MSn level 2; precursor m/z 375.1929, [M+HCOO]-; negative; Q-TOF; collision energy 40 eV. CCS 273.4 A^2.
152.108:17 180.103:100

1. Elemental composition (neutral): C19H26N2O3
2. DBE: 8
3. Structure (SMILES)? CCOc1ccc(N2CC(C(=O)NC3CCCCC3)CC2=O)cc1
